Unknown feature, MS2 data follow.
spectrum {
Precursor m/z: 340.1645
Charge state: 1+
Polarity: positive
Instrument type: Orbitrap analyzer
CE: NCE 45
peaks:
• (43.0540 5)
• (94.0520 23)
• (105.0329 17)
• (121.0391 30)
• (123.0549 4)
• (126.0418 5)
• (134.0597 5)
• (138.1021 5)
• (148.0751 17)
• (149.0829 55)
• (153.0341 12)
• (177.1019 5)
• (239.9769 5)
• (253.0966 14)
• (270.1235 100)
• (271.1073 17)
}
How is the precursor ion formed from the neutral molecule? [M+H]+
Calc. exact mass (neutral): 339.1583
What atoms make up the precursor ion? C19H22N3O3+
Determine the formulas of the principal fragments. 270.1235 C15H16N3O2+, 149.0829 C9H11NO+, 121.0391 C6H5N2O+, 105.0329 C7H5O+, 94.0520 C5H6N2+
Fragment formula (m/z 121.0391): C6H5N2O+
Which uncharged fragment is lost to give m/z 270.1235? C4H6O
So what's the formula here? C19H21N3O3
What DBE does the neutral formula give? 11
Substructures: amide, methoxy, benzene ring, pyridine
Which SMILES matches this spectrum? COc1ccc2c(c1)CCN2C(=O)c1ccnc(NC(=O)C(C)C)c1
